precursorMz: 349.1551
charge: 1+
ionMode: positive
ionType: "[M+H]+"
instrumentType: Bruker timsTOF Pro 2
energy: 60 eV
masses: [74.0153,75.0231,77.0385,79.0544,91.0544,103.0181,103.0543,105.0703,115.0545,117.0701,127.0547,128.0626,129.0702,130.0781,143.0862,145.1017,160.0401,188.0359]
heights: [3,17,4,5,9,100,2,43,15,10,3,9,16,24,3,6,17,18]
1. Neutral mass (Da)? 348.1474
2. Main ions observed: 130.0781 C10H10+, 105.0703 C8H9+, 103.0181 C7H3O+
3. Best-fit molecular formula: C21H20N2O3
4. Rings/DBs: 13
5. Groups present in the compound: amide, imide, benzene ring, pyrrolidine
6. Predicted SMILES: c1cc(C2CCCN2C(=O)c2ccc3c(c2)C(=O)N(C)C3=O)ccc1C
